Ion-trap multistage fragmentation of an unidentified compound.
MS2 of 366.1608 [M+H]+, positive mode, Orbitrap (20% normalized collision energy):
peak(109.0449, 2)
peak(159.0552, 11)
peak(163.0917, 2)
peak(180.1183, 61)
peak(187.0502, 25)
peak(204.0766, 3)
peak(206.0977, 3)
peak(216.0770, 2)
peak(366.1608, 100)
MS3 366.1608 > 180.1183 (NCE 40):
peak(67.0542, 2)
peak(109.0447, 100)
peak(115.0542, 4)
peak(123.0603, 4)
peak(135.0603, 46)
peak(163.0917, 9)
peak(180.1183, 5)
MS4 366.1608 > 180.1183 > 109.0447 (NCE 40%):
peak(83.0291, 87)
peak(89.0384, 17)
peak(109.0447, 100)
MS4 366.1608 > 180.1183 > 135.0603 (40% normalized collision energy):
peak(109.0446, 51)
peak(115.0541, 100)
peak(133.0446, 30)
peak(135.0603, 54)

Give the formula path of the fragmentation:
C21H21FN3O2+ -(C10H6N2O2)-> C11H15FN+ -(C4H9N)-> C7H6F+
C21H21FN3O2+ -(C10H6N2O2)-> C11H15FN+ -(C2H7N)-> C9H8F+
Question: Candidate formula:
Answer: C21H20FN3O2
Question: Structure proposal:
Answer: O=C(Cc1n[nH]c(=O)c2ccccc12)N1CCCC1Cc1ccc(F)cc1
